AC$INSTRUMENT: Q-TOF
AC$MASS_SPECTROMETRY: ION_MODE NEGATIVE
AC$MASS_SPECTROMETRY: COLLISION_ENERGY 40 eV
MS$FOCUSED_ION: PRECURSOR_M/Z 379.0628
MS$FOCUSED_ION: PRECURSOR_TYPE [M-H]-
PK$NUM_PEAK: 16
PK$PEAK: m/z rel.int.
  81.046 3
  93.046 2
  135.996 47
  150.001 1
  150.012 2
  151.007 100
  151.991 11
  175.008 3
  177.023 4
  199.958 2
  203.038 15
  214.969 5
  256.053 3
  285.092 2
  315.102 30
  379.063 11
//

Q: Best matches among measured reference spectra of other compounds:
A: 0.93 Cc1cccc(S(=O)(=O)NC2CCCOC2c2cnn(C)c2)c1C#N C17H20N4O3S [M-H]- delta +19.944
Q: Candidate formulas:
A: C16H17ClN4O3S (-2.4 ppm), C20H8F4N4 (+4.1 ppm), C11H20ClF3N4OS2 (-4.8 ppm), C13H24Cl2FO5P (-5.7 ppm), C10H21FN2O8S2 (-5.9 ppm); 186 CHNOPSFCl formulas within 10 ppm
Q: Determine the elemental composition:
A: C16H17ClN4O3S
Q: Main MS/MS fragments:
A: 214.969 C7H4ClN2O2S-; 135.996 C7H3ClN-; 81.046 C4H5N2-
Q: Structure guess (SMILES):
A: N(C1CCCOC1c1cnn(C)c1)S(=O)(=O)c1ccc(Cl)cc1C#N
